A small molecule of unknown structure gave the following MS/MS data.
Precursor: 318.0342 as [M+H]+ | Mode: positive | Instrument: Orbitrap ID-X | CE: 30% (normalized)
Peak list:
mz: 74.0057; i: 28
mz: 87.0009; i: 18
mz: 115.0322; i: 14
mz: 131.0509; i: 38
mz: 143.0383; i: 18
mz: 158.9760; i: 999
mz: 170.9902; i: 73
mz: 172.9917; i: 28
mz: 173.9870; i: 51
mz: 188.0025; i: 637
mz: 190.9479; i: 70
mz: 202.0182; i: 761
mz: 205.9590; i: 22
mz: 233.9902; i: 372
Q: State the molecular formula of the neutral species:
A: C11H13Cl2N5S
Q: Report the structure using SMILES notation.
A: Clc1cccc(Cl)c1CNCCSc1nnnn1C
